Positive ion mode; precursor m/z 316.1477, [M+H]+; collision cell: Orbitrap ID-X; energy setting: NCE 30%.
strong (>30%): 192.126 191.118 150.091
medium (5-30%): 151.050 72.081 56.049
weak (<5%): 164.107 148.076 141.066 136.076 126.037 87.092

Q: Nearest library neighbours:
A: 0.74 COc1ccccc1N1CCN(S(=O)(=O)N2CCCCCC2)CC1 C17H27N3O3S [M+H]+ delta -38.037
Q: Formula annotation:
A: C17H21N3OS
Q: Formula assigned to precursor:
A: C17H22N3OS+
Q: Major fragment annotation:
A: 192.126 C11H16N2O+, 191.118 C11H15N2O+, 150.091 C9H12NO+, 148.076 C9H10NO+, 126.037 C6H8NS+, 87.092 C4H11N2+, 72.081 C4H10N+, 56.049 C3H6N+
Q: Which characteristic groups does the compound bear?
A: methoxy; aniline nitrogen; benzene ring; piperazine; thiophene
Q: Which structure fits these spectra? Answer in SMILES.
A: COc1ccccc1N1CCN(N=C(C)c2cccs2)CC1
